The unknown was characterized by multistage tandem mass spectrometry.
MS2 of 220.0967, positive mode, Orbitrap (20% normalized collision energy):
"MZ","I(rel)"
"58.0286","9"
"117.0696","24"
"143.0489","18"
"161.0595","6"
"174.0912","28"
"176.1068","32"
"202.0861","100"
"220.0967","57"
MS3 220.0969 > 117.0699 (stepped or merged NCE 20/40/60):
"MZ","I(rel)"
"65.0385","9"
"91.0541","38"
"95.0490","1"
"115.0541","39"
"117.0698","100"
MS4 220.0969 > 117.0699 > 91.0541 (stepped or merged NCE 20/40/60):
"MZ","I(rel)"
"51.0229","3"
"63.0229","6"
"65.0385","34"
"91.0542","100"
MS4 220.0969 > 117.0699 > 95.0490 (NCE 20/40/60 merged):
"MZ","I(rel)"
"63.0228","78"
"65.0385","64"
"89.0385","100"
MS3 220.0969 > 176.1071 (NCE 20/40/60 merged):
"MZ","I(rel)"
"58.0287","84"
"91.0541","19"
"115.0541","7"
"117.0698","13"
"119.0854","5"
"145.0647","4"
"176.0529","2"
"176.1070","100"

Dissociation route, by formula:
C12H14NO3+ -(C3H5NO3)-> C9H9+ -(C2H2)-> C7H7+
C12H14NO3+ -(CO2)-> C11H14NO+
Question: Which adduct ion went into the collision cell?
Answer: [M+H]+
Question: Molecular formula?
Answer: C12H13NO3
Question: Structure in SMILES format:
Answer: c1ccc(C2C(C(=O)O)CC(=O)N2C)cc1
